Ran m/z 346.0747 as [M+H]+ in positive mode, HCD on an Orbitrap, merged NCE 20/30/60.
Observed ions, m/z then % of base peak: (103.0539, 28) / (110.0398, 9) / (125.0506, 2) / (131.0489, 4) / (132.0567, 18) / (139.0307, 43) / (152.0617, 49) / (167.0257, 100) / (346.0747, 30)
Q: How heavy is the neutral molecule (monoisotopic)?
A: 345.0680
Q: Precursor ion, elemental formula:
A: C17H14ClFN3O2+
Q: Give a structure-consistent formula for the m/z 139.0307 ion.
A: C8H8Cl+
Q: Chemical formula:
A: C17H13ClFN3O2
Q: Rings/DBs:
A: 12
Q: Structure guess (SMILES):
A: c12ccc(Cl)cc1C(C(=O)Nc1n[nH]c3ccc(F)cc13)CCO2
